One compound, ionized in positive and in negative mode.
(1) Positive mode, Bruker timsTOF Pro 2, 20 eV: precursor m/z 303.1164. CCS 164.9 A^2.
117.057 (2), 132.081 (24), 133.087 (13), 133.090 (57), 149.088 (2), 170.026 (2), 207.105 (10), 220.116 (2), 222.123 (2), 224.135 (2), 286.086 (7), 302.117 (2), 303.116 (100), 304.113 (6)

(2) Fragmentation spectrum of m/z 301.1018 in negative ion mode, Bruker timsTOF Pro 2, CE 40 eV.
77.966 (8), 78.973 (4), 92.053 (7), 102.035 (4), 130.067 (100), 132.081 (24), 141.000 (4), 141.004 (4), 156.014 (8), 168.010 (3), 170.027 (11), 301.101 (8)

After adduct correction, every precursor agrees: 302.1091 from 303.1164 as [M+H]+; 302.1091 from 301.1018 as [M-H]-.
formula	C16H18N2O2S
fragments	from the [M-H]- precursor, 170.027 C7H8NO2S-, 156.014 C6H6NO2S-, 132.081 C9H10N-, 130.067 C9H8N-, 77.966 NO2S-
smiles	Cc1ccc2c(c1)N(Cc1ccccc1S(N)(=O)=O)CC2
